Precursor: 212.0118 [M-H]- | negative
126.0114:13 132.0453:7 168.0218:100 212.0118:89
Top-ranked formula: C9H8ClNO3. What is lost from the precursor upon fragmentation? CO2 (carbon dioxide) to 168.0218. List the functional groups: carboxylic acid; amide; benzene ring; aryl chloride. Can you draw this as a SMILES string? CC(=O)Nc1ccc(C(=O)O)c(Cl)c1. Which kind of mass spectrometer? Orbitrap ID-X. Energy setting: NCE 20%.
